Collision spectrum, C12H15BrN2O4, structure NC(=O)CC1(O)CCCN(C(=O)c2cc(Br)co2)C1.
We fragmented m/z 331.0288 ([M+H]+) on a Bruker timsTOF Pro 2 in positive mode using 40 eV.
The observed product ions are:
DOMINANT	172.9243 [C5H2BrO2+]
INTERMEDIATE	267.9973 [C11H11BrNO2+],124.0764 [C7H10NO+]
MINOR	295.9914 [C12H11BrNO3+],96.0813 [C6H10N+],79.0545 [C6H7+],97.0652 [C6H9O+],81.0700 [C6H9+]
CCS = 162.9
